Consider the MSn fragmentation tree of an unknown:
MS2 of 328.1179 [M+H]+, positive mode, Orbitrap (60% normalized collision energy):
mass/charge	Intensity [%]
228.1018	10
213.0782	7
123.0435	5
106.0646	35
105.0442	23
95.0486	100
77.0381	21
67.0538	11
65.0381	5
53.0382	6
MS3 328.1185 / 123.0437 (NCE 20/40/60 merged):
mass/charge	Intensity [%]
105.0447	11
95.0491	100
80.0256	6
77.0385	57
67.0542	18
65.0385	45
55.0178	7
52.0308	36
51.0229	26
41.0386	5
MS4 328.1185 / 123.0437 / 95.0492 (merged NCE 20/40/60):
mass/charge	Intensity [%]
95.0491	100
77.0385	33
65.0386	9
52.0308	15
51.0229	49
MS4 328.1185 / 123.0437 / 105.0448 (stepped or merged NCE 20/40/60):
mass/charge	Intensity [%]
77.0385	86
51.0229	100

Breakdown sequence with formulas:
C18H18NO5+, minus C11H11NO3 gives C7H7O2+, minus CO gives C6H7O+
{"formula": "C18H17NO5", "class": "Benzene and substituted derivatives / Diphenylethers", "smiles": "COc1ccccc1Oc1ccc(N2CC(C(=O)O)CC2=O)cc1", "name": "1-[4-(2-methoxyphenoxy)phenyl]-5-oxopyrrolidine-3-carboxylic acid"}
